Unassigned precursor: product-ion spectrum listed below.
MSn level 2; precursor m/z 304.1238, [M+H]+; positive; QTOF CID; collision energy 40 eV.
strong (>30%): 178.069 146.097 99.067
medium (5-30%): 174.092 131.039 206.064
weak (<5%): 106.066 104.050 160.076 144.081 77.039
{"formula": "C14H17N5OS", "smiles": "Cn1c(N)nnc1SC1CCCN(c2ccccc2)C1=O"}
